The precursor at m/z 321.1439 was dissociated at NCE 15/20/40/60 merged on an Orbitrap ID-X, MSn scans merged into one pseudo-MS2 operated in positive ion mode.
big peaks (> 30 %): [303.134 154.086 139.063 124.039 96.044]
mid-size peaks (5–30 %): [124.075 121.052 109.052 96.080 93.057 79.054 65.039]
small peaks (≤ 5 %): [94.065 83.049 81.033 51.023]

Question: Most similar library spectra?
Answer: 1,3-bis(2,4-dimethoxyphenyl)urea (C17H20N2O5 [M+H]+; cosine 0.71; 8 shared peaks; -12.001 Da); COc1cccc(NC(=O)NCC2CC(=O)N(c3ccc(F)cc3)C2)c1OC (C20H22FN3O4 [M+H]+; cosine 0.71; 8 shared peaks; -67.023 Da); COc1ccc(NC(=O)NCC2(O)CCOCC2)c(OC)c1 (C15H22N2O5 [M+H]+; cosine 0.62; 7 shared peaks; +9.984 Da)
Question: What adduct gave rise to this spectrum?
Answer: [M+H]+
Question: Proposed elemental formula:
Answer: C16H20N2O5
Question: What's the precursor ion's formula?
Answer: C16H21N2O5+
Question: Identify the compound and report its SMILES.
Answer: COc1cccc(NC(=O)NCC(C)(O)c2ccco2)c1OC
